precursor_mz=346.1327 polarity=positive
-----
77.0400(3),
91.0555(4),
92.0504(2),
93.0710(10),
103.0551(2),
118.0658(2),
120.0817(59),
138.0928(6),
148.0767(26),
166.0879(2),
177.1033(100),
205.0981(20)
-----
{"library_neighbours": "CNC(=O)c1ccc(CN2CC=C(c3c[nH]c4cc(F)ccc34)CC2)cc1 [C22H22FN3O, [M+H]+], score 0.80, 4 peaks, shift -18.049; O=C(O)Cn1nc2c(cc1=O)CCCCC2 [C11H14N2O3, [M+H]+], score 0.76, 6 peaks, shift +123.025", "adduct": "[M+H]+", "formula": "C18H20ClN3O2", "fragments": "148.0767 C9H10NO+; 120.0817 C8H10N+; 93.0710 C7H9+; 91.0555 C7H7+; 77.0400 C6H5+", "smiles": "Cc1ccc(NC(=O)CNC(=O)c2ccc(C(C)C)cn2)c(Cl)c1", "instrument": "Bruker timsTOF Pro 2", "collision_energy": "20/40/60 eV combined", "ccs": "266.3"}
